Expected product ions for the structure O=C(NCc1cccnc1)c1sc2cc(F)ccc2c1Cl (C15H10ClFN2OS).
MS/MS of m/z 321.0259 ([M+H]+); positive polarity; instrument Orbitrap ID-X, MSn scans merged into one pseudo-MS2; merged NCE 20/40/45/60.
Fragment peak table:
major [>30%] | 140.990,184.962 [C8H3ClFS+],212.957 [C9H3ClFOS+],321.026 [C15H11ClFN2OS+]
moderate [5-30%] | 65.038,92.049 [C6H6N+],149.993 [C8H3FS+],267.039 [C15H8FN2S+]
